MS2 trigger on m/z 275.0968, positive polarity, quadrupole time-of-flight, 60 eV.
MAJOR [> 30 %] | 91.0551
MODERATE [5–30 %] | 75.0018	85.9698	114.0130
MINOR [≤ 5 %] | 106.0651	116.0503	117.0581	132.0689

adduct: [M+H]+
neutral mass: 274.0888
precursor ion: C13H15N4OS+
fragments: 114.0130 C3H4N3S+; 91.0551 C7H7+
diagnostic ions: 91.0551 = benzyl/tropylium
formula: C13H14N4OS
rdbe: 9
groups: urea, benzene ring
smiles: O=C(Nc1nnc(Cc2ccccc2)s1)NC1CC1
